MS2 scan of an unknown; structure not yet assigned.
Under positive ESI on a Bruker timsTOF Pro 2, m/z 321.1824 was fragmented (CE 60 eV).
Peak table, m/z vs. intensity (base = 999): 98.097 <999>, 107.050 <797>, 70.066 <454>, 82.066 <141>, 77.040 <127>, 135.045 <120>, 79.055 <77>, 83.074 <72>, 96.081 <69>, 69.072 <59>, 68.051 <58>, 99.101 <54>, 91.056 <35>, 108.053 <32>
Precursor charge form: [M+H]+
Neutral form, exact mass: 320.1736
Annotated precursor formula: C17H25N2O4+
Assign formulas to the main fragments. 135.045 C8H7O2+, 107.050 C7H7O+, 98.097 C6H12N+, 83.074 C5H9N+, 82.066 C5H8N+, 79.055 C6H7+, 77.040 C6H5+, 70.066 C4H8N+
Peak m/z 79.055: C6H7+
Loss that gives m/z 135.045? C9H18N2O2
Any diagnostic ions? 77.040 = phenyl
Determine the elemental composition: C17H24N2O4
Unsaturation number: 7
Functional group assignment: ester; alcohol; urea; benzene ring; piperidine
Any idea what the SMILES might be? CCOC(=O)c1ccc(CNC(=O)N2CCCC(C)(O)C2)cc1
